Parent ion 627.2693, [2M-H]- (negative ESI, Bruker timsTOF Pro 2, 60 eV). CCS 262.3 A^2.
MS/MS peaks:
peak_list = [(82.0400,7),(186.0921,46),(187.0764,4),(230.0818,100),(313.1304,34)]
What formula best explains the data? C16H18N4O3
Putative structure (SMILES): Cn1nncc1C(=O)NCC1CCCc2ccc(C(=O)O)cc21
